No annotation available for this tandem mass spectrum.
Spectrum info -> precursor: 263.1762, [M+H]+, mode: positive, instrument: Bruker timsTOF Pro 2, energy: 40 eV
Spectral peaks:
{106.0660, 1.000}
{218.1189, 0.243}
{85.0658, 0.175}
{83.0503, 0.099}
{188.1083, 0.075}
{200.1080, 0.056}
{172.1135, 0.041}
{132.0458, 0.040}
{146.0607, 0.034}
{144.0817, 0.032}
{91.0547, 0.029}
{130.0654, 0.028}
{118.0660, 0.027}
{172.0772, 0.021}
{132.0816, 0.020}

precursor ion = C15H23N2O2+
formula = C15H22N2O2
smiles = CCNCc1ccccc1NC(=O)C1CCOCC1
